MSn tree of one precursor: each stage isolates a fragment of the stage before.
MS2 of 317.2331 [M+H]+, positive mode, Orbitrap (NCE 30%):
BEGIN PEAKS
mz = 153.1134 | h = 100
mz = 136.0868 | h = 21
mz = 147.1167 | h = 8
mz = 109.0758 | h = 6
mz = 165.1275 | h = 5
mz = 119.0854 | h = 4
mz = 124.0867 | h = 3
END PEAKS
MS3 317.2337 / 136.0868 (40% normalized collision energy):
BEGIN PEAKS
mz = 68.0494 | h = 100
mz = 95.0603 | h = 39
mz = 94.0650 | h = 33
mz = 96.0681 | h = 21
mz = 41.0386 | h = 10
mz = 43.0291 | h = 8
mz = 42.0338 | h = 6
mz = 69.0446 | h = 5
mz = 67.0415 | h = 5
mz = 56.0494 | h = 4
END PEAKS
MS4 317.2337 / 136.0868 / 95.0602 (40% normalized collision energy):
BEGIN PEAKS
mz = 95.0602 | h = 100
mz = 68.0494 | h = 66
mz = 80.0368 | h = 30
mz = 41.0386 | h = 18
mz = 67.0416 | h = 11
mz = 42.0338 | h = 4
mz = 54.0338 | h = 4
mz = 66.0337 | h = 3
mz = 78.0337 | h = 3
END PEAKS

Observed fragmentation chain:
C18H29N4O+, minus C11H19NO gives C7H10N3+, minus C2H3N gives C5H7N2+
Suggest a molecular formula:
C18H28N4O
In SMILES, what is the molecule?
C12CC3CC(C1)C(CO)(NCc1nc(C4CC4)nn1C)C(C3)C2
